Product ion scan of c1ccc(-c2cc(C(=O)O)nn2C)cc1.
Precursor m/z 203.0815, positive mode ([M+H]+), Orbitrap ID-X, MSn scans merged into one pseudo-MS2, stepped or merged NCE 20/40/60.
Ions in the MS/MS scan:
116.0493 : 100
89.0385 : 78
203.0814 : 78 "C11H11N2O2+"
63.0228 : 41
185.0709 : 25 "C11H9N2O+"
62.0150 : 11
65.0385 : 6
142.0525 : 6 "C9H6N2+"
